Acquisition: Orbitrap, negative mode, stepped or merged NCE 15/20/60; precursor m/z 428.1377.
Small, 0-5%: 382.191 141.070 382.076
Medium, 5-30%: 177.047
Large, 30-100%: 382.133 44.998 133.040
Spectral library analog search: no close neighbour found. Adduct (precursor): [M+HCOO]-. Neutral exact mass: 383.1401. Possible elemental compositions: C21H22ClN3O2 (-1.5 ppm), C22H17N5O2 (+3.3 ppm), C17H23FN3O4P (-4.0 ppm); 49 CHNOPSFCl formulas within 5 ppm. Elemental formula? C21H22ClN3O2. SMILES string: O=C(NCCn1cc(-c2ccco2)cn1)C1(c2ccc(Cl)cc2)CCCC1.
